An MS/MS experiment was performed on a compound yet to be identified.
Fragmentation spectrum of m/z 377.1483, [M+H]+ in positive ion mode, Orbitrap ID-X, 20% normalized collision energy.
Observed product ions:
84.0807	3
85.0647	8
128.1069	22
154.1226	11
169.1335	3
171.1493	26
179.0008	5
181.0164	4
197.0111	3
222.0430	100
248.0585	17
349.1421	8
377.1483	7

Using [M+H]+, the arithmetic 377.1483 - 1.0073 gives 376.1410 Da for M.
Of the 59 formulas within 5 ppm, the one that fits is C17H21ClN6O2 (-1.1 ppm, RDBE 10).
Fragment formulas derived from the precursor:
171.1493 C9H19N2O+, loss of C8H3ClN4O
169.1335 C9H17N2O+, loss of C8H5ClN4O
154.1226 C9H16NO+, loss of C8H6ClN5O
128.1069 C7H14NO+, loss of C10H8ClN5O
85.0647 C5H9O+, loss of C12H13ClN6O
Identified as 1-[5-chloro-2-(1H-1,2,3,4-tetrazol-1-yl)benzoyl]-4-[(oxolan-2-yl)methyl]piperazine (C17H21ClN6O2); SMILES: O=C(c1cc(Cl)ccc1-n1cnnn1)N1CCN(CC2CCCO2)CC1
